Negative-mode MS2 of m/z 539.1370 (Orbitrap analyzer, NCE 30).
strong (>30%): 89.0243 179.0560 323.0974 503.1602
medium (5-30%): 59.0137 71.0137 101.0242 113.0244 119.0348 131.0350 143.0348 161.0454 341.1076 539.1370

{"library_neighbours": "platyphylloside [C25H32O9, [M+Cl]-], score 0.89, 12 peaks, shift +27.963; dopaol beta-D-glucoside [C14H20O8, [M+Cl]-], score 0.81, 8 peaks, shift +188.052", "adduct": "[M+Cl]-", "formula": "C18H32O16", "fragments": "503.1602 C18H31O16-; 323.0974 C12H19O10-; 179.0560 C6H11O6-; 161.0454 C6H9O5-; 119.0348 C4H7O4-; 113.0244 C5H5O3-; 101.0242 C4H5O3-; 89.0243 C3H5O3-", "neutral_losses": "ClH (hydrogen chloride) to 503.1602", "class": "Carbohydrates and carbohydrate conjugates", "smiles": "OCC1OC(OC2C(O)C(CO)OC2(CO)OC2OC(CO)C(O)C(O)C2O)C(O)C(O)C1O", "name": "Melezitose"}
